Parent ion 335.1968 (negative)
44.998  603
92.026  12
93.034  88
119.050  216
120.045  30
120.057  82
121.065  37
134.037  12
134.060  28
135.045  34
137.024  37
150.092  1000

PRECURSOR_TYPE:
[M+HCOO]-
What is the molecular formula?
C17H26N2O2
How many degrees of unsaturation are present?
6
Moieties:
phenol, urea, benzene ring
Putative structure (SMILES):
CC(c1cccc(O)c1)N(C)C(=O)NC1CCCCCC1
Which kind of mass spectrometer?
Orbitrap ID-X
Energy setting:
NCE 60
